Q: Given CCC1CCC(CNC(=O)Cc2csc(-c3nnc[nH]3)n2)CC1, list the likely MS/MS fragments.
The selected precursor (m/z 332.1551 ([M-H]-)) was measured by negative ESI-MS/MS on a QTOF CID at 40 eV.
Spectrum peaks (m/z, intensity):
peak_mz: 165.024 93.021 332.155 70.996 191.003 238.127
I(rel): 100 95 22 5 4 2
CCS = 177.5
